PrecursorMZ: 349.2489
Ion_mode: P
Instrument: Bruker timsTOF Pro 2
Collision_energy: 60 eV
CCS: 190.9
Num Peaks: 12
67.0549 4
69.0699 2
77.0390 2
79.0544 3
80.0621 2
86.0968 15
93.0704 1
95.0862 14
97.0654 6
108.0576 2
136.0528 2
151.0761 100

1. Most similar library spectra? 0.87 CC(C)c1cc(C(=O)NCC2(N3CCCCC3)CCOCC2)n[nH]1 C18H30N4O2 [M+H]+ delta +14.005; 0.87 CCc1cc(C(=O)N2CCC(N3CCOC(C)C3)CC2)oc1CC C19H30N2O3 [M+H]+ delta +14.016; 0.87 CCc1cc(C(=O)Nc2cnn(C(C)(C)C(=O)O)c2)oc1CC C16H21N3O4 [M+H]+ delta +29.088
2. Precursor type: [M+H]+
3. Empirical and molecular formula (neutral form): C20H32N2O3
4. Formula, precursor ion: C20H33N2O3+
5. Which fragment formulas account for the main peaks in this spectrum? 151.0761 C9H11O2+, 95.0862 C7H11+, 86.0968 C5H12N+
6. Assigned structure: CCc1cc(C(=O)NCC2(N3CCCCC3)CCOCC2)oc1CC
